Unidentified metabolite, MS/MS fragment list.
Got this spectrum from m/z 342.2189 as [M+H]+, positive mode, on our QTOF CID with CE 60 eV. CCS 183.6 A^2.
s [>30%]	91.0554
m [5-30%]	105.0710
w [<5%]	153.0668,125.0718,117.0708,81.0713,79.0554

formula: C20H27N3O2
smiles: Cc1noc(CCCC(=O)NC(Cc2ccccc2)C2CCCC2)n1
name: N-(1-cyclopentyl-2-phenylethyl)-4-(3-methyl-1,2,4-oxadiazol-5-yl)butanamide
